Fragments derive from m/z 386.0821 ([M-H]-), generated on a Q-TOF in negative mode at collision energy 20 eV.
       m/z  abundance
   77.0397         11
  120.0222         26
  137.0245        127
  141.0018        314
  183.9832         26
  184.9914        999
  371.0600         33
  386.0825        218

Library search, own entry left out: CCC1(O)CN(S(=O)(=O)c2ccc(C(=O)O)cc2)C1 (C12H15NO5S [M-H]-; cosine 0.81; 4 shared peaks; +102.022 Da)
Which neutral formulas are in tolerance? C18H17N3O5S (+1.3 ppm), C15H18FN3O6S (-1.7 ppm), C19H10FN7O2 (+3.6 ppm), C18H18ClN5OS (-6.9 ppm), C13H15F2N7O3S (-8.1 ppm); 161 CHNOPSFCl formulas within 10 ppm
Elemental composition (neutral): C18H17N3O5S
Identify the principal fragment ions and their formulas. 371.0600 C17H13N3O5S-, 184.9914 C7H5O4S-, 141.0018 C6H5O2S-
Suggested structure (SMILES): Cc1c(NS(=O)(=O)c2ccc(C(=O)O)cc2)c(=O)n(-c2ccccc2)n1C
